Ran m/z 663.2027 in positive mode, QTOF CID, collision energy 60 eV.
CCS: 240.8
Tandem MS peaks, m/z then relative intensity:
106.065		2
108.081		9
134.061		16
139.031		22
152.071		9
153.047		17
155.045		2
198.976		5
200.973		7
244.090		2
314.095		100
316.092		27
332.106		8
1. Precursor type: [2M+H]+
2. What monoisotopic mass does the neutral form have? 331.0975
3. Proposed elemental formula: C18H18ClNO3
4. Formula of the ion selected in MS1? C36H37Cl2N2O6+
5. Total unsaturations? 10
6. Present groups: carboxylic acid, amide, benzene ring, aryl chloride
7. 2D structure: Clc1cc(CCC(=O)Nc2cc(C(=O)O)ccc2C)ccc1C
